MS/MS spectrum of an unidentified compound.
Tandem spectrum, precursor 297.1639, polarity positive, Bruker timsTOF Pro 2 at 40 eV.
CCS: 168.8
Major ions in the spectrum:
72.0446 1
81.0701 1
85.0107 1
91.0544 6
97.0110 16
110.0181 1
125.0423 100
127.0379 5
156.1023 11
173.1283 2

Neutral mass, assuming [M+H]+: 297.1639 - 1.0073 = 296.1566 Da.
22 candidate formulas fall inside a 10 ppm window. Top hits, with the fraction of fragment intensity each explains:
C15H24N2O2S +2.6 ppm, 97%
C12H22F2N2O4 +6.3 ppm, 92%
C17H22F2O2 -7.3 ppm, 87%
C8H21FN8OS +7.8 ppm, 92%
Highest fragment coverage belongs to C15H24N2O2S, which deviates by +2.6 ppm and has RDBE 5.
Breaking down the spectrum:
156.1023 C8H14NO2+, loss of C7H11NS
125.0423 C7H9S+, loss of C8H16N2O2
97.0110 C5H5S+, loss of C10H20N2O2
Assign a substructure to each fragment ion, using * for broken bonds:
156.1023 *CC1CCC(C(=O)N(C)C)O1
125.0423 *C(C)c1ccc(C)s1
97.0110 *c1ccc(C)s1
The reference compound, CN(C)C(=O)C1CCC(CNC(C)c2ccc(C)s2)O1, has the formula C15H24N2O2S.
